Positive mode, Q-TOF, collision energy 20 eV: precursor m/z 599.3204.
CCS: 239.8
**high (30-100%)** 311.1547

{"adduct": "[2M+Na]+", "formula": "C14H22F2N2O2"}
